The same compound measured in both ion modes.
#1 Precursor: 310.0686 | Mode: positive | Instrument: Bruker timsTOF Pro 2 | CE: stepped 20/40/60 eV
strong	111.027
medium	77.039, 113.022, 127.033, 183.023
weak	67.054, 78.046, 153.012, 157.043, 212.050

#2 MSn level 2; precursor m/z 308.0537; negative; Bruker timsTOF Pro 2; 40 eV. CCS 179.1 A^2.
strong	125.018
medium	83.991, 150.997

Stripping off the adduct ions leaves 309.0613 from 310.0686 as [M+H]+, 309.0610 from 308.0537 as [M-H]-.
- What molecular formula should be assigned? C13H15N3O2S2
- Assign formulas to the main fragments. from the [M+H]+ precursor, 183.023 C7H7N2O2S+, 157.043 C6H9N2OS+, 153.012 C6H5N2OS+, 127.033 C5H7N2S+, 111.027 C6H7S+
- Can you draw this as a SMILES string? Cc1ccc(CNC(=O)Nc2nc3c(s2)COCC3)s1
- So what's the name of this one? 3-[(5-methylthiophen-2-yl)methyl]-1-{4H,6H,7H-pyrano[4,3-d][1,3]thiazol-2-yl}urea
